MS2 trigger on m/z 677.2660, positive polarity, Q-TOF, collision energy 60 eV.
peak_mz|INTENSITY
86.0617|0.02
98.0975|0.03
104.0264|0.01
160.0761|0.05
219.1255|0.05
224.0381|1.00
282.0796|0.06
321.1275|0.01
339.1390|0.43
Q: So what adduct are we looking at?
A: [2M+H]+
Q: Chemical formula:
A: C16H22N2O4S
Q: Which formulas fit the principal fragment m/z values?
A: 282.0796 C13H16NO4S+; 224.0381 C10H10NO3S+; 160.0761 C10H10NO+; 98.0975 C6H12N+
Q: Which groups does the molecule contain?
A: amide, sulfonamide, benzene ring
Q: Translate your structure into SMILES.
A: CC1CN(C(=O)c2ccc(S(=O)(=O)NC3CC3)cc2)CCCO1
